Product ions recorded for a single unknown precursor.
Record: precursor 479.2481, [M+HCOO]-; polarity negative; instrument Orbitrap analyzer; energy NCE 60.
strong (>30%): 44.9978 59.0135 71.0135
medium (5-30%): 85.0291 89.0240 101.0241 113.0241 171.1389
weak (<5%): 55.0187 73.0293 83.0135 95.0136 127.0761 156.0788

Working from [M+HCOO]-: M = 479.2481 - 44.9982 = 434.2499 Da.
Candidates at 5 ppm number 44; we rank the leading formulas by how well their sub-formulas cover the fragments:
C18H30N10O3 -0.8 ppm, 100%
C25H38O4S +1.9 ppm, 100%
C21H38O9 -3.9 ppm, 100%
Parsimony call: C21H38O9 (-3.9 ppm, RDBE 3) beats C18H30N10O3, which covers the fragments equally but needs more heteroatom kinds.
Subformula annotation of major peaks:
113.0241 C5H5O3-, loss of C17H34O8; hexuronic-acid or hexose ring fragment
101.0241 C4H5O3-, loss of C18H34O8
89.0240 C3H5O3-, loss of C19H34O8
85.0291 C4H5O2-, loss of C18H34O9
71.0135 C3H3O2-, loss of C19H36O9
59.0135 C2H3O2-, loss of C20H36O9; acetate or sugar cross-ring ion
44.9978 CHO2-, loss of C21H38O9
Class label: Lipids and lipid-like molecules > Prenol lipids
Everything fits CC(C)CCC1(O)C(=O)C(C)(C)C(OC2OC(CO)C(O)C(O)C2O)C(C)(C)C1O, a C21H38O9 molecule.
Note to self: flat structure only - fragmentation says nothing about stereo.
